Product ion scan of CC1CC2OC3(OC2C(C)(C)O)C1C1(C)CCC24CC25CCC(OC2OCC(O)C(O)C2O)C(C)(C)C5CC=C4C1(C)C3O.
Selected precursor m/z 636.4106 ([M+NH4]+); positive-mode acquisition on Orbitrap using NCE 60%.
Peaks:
57.033,64 = C3H5O+
73.028,100 = C3H5O2+
81.070,33 = C6H9+
91.054,35 = C7H7+
93.070,37 = C7H9+
95.085,62 = C7H11+
105.070,42 = C8H9+
107.085,64 = C8H11+
109.101,49 = C8H13+
119.085,61 = C9H11+
121.101,47 = C9H13+
123.080,38 = C8H11O+
125.096,36 = C8H13O+
133.101,33 = C10H13+
145.101,40 = C11H13+
157.101,39 = C12H13+
159.116,43 = C12H15+
171.116,35 = C13H15+
185.132,29 = C14H17+
197.133,31 = C15H17+
